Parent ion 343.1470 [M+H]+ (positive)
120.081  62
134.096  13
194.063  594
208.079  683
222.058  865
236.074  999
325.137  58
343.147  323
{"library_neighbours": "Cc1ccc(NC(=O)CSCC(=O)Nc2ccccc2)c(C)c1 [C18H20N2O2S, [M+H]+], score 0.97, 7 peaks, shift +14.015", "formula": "C19H22N2O2S", "fragments": "236.074 C12H14NO2S+, 222.058 C11H12NO2S+, 208.079 C11H14NOS+", "smiles": "CCc1ccccc1NC(=O)CSCC(=O)Nc1ccc(C)cc1", "instrument": "Orbitrap ID-X", "collision_energy": "15% (normalized)"}
